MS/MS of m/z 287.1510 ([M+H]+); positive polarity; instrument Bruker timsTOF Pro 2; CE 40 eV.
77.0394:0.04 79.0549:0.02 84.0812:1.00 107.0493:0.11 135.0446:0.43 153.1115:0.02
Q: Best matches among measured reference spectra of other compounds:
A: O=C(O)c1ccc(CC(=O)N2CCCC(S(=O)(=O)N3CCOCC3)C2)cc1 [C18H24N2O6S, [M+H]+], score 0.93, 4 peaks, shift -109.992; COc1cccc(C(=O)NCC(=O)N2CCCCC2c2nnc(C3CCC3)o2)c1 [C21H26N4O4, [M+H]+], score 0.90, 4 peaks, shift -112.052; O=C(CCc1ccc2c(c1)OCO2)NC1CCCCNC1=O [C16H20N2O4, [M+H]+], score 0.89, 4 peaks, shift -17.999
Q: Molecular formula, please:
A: C15H18N4O2
Q: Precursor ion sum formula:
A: C15H19N4O2+
Q: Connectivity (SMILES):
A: Cc1ccc(O)c(C(=O)N2CCCC(n3ccnn3)C2)c1
